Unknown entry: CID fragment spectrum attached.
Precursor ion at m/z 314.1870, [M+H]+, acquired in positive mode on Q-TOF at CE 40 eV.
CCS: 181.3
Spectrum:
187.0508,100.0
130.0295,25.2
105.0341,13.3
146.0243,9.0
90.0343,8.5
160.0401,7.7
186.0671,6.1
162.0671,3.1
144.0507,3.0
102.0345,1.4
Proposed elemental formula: C18H23N3O2. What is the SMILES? Cc1nnc(-c2ccccc2C(=O)NC2CCC(C)(C)CC2)o1.
